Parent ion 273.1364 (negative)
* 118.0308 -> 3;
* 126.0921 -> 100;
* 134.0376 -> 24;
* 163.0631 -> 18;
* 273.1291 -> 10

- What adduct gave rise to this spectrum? [M-H]-
- Candidate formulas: C6H20ClFN8O (+1.5 ppm), C11H19FN4O3 (-1.6 ppm), C14H18N4O2 (+2.6 ppm), C13H23ClN2O2 (-4.1 ppm); 13 CHNOPSFCl formulas within 10 ppm
- What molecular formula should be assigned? C14H18N4O2
- Annotated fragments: 163.0631 C7H7N4O-; 134.0376 C6H4N3O-; 126.0921 C7H12NO-
- Can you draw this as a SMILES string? O=C(NCc1nc(-c2ccco2)n[nH]1)C1CCCCC1
- Which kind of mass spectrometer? Bruker timsTOF Pro 2
- Which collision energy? 40 eV
- CCS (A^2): 181.2
